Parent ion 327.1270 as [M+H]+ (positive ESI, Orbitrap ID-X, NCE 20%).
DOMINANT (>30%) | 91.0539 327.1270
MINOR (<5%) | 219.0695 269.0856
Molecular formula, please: C17H18N4OS
Annotate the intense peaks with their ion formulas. 269.0856 C14H13N4S+; 91.0539 C7H7+
Which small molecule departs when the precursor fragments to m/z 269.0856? C3H6O
Rings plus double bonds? 11
Output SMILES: OCCCn1c(SCc2ccccc2)nnc1-c1cccnc1
